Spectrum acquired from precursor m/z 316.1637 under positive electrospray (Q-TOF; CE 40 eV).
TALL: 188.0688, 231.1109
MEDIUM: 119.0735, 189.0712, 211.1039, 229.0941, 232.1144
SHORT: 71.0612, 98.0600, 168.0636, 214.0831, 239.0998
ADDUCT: [M+H]+
FORMULA: C15H20F3N3O
SMILES: CCC(N)C(=O)N1CCN(c2ccc(C(F)(F)F)cc2)CC1
